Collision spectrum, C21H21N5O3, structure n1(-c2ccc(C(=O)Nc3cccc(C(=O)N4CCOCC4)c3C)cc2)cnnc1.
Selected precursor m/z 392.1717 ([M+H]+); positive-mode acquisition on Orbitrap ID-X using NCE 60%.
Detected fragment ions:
[70.0286 16], [79.0540 9], [95.0490 4], [104.0493 11], [107.0489 7], [132.0442 6], [134.0599 4], [145.0394 37], [145.0632 6], [146.0711 8], [160.0392 24], [171.0551 3], [172.0505 100], [250.0975 8], [277.1084 13], [305.1031 6].
